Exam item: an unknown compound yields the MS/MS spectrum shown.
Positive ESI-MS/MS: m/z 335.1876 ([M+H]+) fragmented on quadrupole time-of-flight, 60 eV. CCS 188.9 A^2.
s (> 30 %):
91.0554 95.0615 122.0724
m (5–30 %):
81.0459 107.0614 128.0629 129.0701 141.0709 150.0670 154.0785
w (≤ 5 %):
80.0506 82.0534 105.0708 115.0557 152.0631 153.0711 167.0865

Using [M+H]+, the arithmetic 335.1876 - 1.0073 gives 334.1803 Da for M.
Exam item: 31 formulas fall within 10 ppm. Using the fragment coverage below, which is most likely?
C17H23FN4O2 -0.5 ppm, 100%
C20H22N4O +2.9 ppm, 100%
C10H20F2N10O +4.1 ppm, 100%
Tie-break: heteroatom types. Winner C20H22N4O (+2.9 ppm, RDBE 12); runner-up C17H23FN4O2 needs more element kinds.
Fragment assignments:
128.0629 C10H8+, loss of C10H15N4O
122.0724 C6H8N3+, loss of C14H15NO
95.0615 C5H7N2+, loss of C15H16N2O
91.0554 C7H7+, loss of C13H16N4O
81.0459 C4H5N2+, loss of C16H18N2O
Parts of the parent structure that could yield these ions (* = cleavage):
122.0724 *NCc1ccnc(C)n1
95.0615 *c1ccnc(C)n1
81.0459 *c1ccnc(*)n1
On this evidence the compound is N-[(2-methylpyrimidin-4-yl)methyl]-3-phenyl-8-azabicyclo[3.2.1]oct-2-ene-8-carboxamide (C20H22N4O), SMILES C1=C(c2ccccc2)CC2CCC1N2C(=O)NCc1ccnc(C)n1.
